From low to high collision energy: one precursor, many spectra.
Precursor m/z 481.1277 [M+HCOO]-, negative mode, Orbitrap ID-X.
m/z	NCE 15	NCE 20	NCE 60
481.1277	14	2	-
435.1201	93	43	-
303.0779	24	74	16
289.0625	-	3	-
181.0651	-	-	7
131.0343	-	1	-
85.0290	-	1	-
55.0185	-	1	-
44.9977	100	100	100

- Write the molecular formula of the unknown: C22H25ClO7
- Class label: Diphenylmethanes
- What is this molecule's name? Ertugliflozin
- Structure, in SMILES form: CCOc1ccc(Cc2cc(C34OCC(CO)(O3)C(O)C(O)C4O)ccc2Cl)cc1
